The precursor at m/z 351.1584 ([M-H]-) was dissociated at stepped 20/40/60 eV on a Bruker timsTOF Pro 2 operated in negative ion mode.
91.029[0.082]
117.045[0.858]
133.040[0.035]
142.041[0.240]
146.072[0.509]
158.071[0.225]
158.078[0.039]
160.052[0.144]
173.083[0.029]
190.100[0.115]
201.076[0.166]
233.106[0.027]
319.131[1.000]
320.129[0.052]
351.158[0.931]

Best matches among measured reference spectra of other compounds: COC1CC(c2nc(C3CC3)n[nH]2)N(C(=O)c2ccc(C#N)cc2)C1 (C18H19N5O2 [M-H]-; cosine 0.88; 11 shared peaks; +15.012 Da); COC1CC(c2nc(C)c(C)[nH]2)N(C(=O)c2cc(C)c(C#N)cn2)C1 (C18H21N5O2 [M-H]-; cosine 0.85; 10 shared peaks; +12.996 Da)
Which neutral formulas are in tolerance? C15H29O7P (+1.7 ppm), C18H20N6O2 (+2.6 ppm), C23H20N4 (-8.9 ppm); 56 CHNOPSFCl formulas within 10 ppm
State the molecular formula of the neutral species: C18H20N6O2
What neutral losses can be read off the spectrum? CH4O (methanol) to 319.131
Compound: 3-cyclopropyl-5-[(2S,4R)-1-{imidazo[1,2-a]pyridine-5-carbonyl}-4-methoxypyrrolidin-2-yl]-1H-1,2,4-triazole
Elucidated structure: COC1CC(c2nc(C3CC3)n[nH]2)N(C(=O)c2cccc3nccn23)C1
